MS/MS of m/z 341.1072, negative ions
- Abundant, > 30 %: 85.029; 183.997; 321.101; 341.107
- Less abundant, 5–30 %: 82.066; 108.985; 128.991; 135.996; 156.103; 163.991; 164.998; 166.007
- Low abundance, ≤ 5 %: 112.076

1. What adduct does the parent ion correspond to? [M-H]-
2. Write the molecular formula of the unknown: C16H20ClFN2O3
3. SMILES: CC1CN(C(=O)NCc2ccc(Cl)cc2F)CC2(CCOC2)O1
4. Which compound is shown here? N-[(4-chloro-2-fluorophenyl)methyl]-7-methyl-2,6-dioxa-9-azaspiro[4.5]decane-9-carboxamide
5. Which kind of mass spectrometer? Bruker timsTOF Pro 2
6. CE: 20/40/60 eV combined
7. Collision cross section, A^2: 182.9
